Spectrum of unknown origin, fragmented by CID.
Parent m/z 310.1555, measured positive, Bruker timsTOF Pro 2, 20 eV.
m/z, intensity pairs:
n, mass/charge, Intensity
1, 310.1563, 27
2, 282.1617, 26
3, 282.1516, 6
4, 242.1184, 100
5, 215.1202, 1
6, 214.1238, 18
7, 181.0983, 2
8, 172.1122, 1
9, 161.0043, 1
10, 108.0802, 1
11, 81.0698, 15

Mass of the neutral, [M+H-H2O]+ basis: 310.1555 + 17.0033 = 327.1588 Da
Even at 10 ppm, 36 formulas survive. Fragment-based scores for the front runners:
C9H23FN7O3P +1.2 ppm, 98%
C18H21N3O3 +1.5 ppm, 98%
C12H22N7O2P +4.7 ppm, 94%
Candidate C18H21N3O3 preferred (+1.5 ppm, RDBE 10); candidates such as C9H23FN7O3P achieve the same coverage only with more heteroatom kinds.
Sub-formulas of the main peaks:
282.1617 C17H20N3O+, loss of carbon monoxide (CO)
242.1184 C15H16NO2+, loss of C3H4N2
214.1238 C14H16NO+, loss of C4H4N2O
81.0698 C6H9+, loss of C12H11N3O2
Matched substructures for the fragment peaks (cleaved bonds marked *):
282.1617 *C1(CC(=O)Nc2cccc(Cn3cccn3)c2)CCCC1
242.1184 *Cc1cccc(NC(=O)CC2(C(*)=O)CCCC2)c1
214.1238 *Cc1cccc(NC(=O)CC2(*)CCCC2)c1
81.0698 *CC1(*)CCCC1
Record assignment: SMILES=O=C(CC1(C(=O)O)CCCC1)Nc1cccc(Cn2cccn2)c1; formula=C18H21N3O3
